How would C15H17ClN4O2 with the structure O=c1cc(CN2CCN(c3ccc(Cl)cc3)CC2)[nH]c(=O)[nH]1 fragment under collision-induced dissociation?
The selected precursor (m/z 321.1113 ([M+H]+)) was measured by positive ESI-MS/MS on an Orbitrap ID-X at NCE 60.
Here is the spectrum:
154.0419 <100> (C8H9ClN+) | 70.0651 <20> (C4H8N+) | 166.0419 <13> (C9H9ClN+) | 194.0607 <11> | 138.0107 <11> (C7H5ClN+) | 119.0731 <8> (C8H9N+) | 118.0652 <5> (C8H8N+) | 123.0554 <4> | 151.0503 <3> (C7H7N2O2+) | 193.0529 <3> (C10H10ClN2+) | 80.0495 <2> (C5H6N+) | 125.0711 <2>
